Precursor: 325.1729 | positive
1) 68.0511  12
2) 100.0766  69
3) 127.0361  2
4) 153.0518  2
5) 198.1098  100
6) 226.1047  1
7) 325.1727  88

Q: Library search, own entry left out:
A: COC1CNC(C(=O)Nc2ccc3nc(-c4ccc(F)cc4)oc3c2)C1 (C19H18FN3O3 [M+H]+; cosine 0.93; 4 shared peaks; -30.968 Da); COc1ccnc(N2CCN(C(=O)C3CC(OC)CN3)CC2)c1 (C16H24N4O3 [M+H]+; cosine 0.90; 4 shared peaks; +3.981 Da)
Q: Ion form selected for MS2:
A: [M+H]+
Q: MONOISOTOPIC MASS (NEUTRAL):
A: 324.1649
Q: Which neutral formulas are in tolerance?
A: C18H26FO2P (+0.6 ppm), C12H28N4O2S2 (+0.8 ppm), C17H22F2N2O2 (+2.1 ppm); 31 CHNOPSFCl formulas within 10 ppm
Q: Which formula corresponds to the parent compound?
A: C17H22F2N2O2
Q: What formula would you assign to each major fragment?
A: 198.1098 C11H14F2N+; 100.0766 C5H10NO+; 68.0511 C4H6N+
Q: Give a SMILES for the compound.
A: COC1CNC(C(=O)N2CCC(c3ccc(F)c(F)c3)CC2)C1
Q: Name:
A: 4-(3,4-difluorophenyl)-1-[(2S,4S)-4-methoxypyrrolidine-2-carbonyl]piperidine
Q: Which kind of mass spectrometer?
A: Bruker timsTOF Pro 2
Q: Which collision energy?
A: 20/40/60 eV combined
Q: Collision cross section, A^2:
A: 178.3
